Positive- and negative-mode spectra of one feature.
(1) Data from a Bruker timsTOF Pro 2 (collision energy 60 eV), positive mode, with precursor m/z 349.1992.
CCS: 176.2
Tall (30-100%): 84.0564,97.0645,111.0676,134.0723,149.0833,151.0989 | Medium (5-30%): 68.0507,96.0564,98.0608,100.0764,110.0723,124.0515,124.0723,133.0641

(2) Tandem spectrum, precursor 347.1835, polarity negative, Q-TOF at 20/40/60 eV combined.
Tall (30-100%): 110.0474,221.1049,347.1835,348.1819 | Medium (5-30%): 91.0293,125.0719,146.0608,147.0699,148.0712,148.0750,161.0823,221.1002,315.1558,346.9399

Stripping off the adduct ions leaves 348.1919 from 349.1992 as [M+H]+, 348.1908 from 347.1835 as [M-H]-.
Identify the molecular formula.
C16H24N6O3
Top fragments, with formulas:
from the [M-H]- precursor, 315.1558 C15H19N6O2-, 221.1049 C10H13N4O2-, 161.0823 C8H9N4-, 125.0719 C6H9N2O-, 91.0293 C5H3N2-
Annotated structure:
COC1CC(c2nc(C)n[nH]2)N(C(=O)COc2c(C)nn(C)c2C)C1
